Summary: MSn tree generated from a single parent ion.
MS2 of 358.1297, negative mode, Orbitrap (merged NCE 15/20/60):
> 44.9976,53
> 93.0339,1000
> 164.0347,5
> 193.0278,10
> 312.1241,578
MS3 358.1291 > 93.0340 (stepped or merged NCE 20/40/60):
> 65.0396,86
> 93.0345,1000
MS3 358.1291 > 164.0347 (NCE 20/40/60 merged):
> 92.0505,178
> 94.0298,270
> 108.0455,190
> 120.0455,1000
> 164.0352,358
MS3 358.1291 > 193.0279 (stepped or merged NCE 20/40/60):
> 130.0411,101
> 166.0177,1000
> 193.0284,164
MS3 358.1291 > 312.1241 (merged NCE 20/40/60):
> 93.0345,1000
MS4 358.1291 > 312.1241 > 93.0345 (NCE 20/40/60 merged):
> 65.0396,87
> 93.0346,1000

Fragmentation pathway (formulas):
C19H20NO6- -(C13H15NO5)-> C6H5O-
C19H20NO6- -(C11H14O3)-> C8H6NO3-
C19H20NO6- -(CH2O2)-> C18H18NO4- -(C12H13NO3)-> C6H5O-
{"adduct": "[M+HCOO]-", "formula": "C18H19NO4", "smiles": "CCOC(=O)c1cccc(NC(=O)CCOc2ccccc2)c1"}
